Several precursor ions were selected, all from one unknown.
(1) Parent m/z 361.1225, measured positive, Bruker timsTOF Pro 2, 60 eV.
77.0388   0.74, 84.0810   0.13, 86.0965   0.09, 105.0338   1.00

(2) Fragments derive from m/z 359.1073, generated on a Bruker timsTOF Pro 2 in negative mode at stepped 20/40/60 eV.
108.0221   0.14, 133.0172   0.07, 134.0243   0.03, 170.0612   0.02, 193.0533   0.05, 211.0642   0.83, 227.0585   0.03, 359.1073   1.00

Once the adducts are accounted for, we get 360.1152 from 361.1225 as [M+H]+, 360.1146 from 359.1073 as [M-H]-.
Q: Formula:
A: C18H20N2O4S
Q: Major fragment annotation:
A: from the [M-H]- precursor, 211.0642 C13H9NO2-, 134.0243 C7H4NO2-, 133.0172 C7H3NO2-
Q: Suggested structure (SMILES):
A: O=C(Nc1cc(S(=O)(=O)N2CCCCC2)ccc1O)c1ccccc1
